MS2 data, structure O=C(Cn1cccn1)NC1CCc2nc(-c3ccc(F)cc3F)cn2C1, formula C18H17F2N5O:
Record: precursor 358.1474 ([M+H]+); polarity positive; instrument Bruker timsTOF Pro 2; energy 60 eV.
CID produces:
s (30-100%): 127.036 154.047 193.058 [C10H7F2N2+] 194.065 [C10H8F2N2+] 218.066 [C12H8F2N2+] 231.074 [C13H9F2N2+] 233.089 [C13H11F2N2+]
m (5-30%): 81.045 [C4H5N2+] 134.041 139.036 140.033 166.047 207.074 [C11H9F2N2+] 260.100 [C14H12F2N3+] 262.116 [C14H14F2N3+] 276.095 [C14H12F2N3O+]
CCS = 183.5
